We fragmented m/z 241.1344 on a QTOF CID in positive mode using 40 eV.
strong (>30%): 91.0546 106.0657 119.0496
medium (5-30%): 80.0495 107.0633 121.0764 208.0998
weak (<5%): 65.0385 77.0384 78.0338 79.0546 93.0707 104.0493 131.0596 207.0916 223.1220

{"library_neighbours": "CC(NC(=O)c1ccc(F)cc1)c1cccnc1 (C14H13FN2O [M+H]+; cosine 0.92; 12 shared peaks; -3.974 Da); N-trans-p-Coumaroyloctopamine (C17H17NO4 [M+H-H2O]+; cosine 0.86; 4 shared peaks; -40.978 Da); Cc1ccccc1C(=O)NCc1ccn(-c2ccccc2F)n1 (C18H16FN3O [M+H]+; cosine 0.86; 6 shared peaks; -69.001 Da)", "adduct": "[M+H]+", "neutral_mass": "240.1263", "candidate_formulas": "C15H16N2O (+3.6 ppm), C9H18F2N2O3 (-5.9 ppm), C7H20N4O3S (+6.3 ppm); 10 CHNOPSFCl formulas within 10 ppm", "formula": "C15H16N2O", "groups": "amide, benzene ring, pyridine", "smiles": "Cc1cccc(C(=O)NC(C)c2cccnc2)c1"}
